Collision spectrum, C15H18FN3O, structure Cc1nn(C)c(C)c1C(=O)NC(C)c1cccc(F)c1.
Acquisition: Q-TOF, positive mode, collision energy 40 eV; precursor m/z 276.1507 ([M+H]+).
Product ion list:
70.0655 = 0.07
77.0386 = 0.12 <C6H5+>
103.0546 = 0.67 <C8H7+>
109.0764 = 0.03 <C6H9N2+>
110.0840 = 0.03 <C6H10N2+>
111.0920 = 1.00 <C6H11N2+>
122.0476 = 0.02 <C6H6N2O+>
123.0609 = 0.61 <C8H8F+>
135.0555 = 0.03 <C7H7N2O+>
137.0713 = 0.71 <C7H9N2O+>
152.0822 = 0.04 <C7H10N3O+>
154.0980 = 0.10 <C7H12N3O+>
276.1518 = 0.02 <C15H19FN3O+>
